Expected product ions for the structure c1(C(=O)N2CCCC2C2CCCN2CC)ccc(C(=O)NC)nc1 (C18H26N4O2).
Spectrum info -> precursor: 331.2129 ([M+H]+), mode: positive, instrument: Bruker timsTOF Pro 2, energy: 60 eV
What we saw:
large: [163.0510 [C8H7N2O2+] 135.0554 [C7H7N2O+] 108.0449 [C6H6NO+] 106.0291 [C6H4NO+] 98.0965 [C6H12N+] 96.0806 [C6H10N+] 80.0496 [C5H6N+] 78.0339 [C5H4N+]]
medium: [256.1452 [C15H18N3O+] 147.0549 [C8H7N2O+] 124.1124 [C8H14N+] 122.0964 [C8H12N+] 118.0528 [C7H6N2+] 110.0957 [C7H12N+] 107.0605 [C6H7N2+] 92.0495 [C6H6N+] 91.0543 [C7H7+] 79.0544 [C6H7+] 77.0388 [C6H5+] 70.0650 [C4H8N+]]
CCS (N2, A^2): 184.8
